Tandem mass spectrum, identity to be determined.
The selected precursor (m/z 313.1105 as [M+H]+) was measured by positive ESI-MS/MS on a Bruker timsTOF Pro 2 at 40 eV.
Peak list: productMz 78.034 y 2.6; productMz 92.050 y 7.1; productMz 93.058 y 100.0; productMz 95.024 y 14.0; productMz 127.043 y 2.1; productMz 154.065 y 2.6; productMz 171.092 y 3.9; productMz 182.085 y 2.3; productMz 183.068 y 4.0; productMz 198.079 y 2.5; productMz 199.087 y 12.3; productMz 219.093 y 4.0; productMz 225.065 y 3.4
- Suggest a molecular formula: C16H13FN4O2
- Substructure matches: amide, benzene ring, pyridine, pyrazole, aryl fluoride
- Output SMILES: O=C(Nc1ccc(OCc2ccccn2)c(F)c1)c1cc[nH]n1
